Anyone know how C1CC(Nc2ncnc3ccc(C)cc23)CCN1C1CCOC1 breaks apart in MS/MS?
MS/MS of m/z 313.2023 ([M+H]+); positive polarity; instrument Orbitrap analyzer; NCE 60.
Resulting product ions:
44.0494 : 8 "C2H6N+"
55.0541 : 12 "C4H7+"
70.0649 : 24 "C4H8N+"
71.0489 : 12 "C4H7O+"
82.0649 : 20 "C5H8N+"
83.0727 : 100 "C5H9N+"
84.0805 : 26 "C5H10N+"
96.0805 : 22 "C6H10N+"
126.0911 : 15 "C7H12NO+"
152.1069 : 12 "C9H14NO+"
154.1225 : 39 "C9H16NO+"
160.0868 : 11 "C9H10N3+"
